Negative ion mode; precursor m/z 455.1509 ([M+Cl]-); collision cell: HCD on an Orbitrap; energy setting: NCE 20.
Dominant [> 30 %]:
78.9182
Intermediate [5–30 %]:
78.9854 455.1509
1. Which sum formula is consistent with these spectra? C20H28N4O4S
2. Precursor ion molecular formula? C20H28ClN4O4S-
3. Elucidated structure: COCCCNC(=O)NC1CCN(C2=NS(=O)(=O)C(c3ccccc3)=C2C)CC1
4. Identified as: 1-(3-METHOXYPROPYL)-3-[1-(4-METHYL-1,1-DIOXIDO-5-PHENYL-3-ISOTHIAZOLYL)-4-PIPERIDINYL]UREA
